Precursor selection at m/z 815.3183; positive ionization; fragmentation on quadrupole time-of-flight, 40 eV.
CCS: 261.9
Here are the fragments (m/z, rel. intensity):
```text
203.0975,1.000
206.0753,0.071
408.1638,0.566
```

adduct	[2M+H]+
formula	C22H19F2N5O
smiles	Cc1cnn(-c2ccc(C(C)NC(=O)c3c[nH]nc3-c3ccccc3F)cc2F)c1
